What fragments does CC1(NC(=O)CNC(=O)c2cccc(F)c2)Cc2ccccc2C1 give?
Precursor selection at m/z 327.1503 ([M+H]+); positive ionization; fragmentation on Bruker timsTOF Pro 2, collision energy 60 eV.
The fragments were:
> 74.0151 / 4 = C6H2+
> 75.0226 / 6 = C6H3+
> 91.0542 / 90 = C7H7+
> 95.0292 / 60 = C6H4F+
> 103.0537 / 3 = C8H7+
> 115.0548 / 9
> 116.0621 / 18 = C9H8+
> 123.0243 / 100 = C7H4FO+
> 128.0616 / 6 = C10H8+
> 129.0700 / 11 = C10H9+
> 131.0860 / 38 = C10H11+
